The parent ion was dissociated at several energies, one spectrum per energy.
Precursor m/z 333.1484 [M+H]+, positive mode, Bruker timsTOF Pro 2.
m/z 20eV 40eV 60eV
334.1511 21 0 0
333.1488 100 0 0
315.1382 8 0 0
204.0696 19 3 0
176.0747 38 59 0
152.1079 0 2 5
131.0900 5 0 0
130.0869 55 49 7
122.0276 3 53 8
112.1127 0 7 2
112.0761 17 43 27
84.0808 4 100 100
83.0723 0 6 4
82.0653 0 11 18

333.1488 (C14H25N2O5S+) dominates at low energy and 84.0808 (C5H10N+) at high energy.
Question: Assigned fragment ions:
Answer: 204.0696 C8H14NO3S+, 176.0747 C7H14NO2S+, 130.0869 C6H12NO2+, 122.0276 C3H8NO2S+, 112.0761 C6H10NO+, 84.0808 C5H10N+, 82.0653 C5H8N+
Question: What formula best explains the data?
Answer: C14H24N2O5S
Question: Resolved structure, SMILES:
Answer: CCS(=O)(=O)N1CCC(C(=O)N2CCCC(C(=O)O)C2)CC1
